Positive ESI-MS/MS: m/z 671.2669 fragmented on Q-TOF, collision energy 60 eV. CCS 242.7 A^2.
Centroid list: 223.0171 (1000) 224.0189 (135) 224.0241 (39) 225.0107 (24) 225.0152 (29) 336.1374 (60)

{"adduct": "[2M+H]+", "formula": "C16H21N3O3S", "fragments": "336.1374 C16H22N3O3S+; 223.0171 C9H7N2O3S+", "smiles": "CC(C)C1CCCN1C(=O)c1nc(S(C)(=O)=O)n2ccccc12", "name": "1-{3-methanesulfonylimidazo[1,5-a]pyridine-1-carbonyl}-2-(propan-2-yl)pyrrolidine"}
